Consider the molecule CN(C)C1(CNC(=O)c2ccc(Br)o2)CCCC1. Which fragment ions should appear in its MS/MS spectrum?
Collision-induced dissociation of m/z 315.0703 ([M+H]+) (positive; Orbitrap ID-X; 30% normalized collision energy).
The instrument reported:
strong (>30%): 46.0651 172.9234 189.9497 201.9498 270.0126
medium (5-30%): 81.0697 315.0704
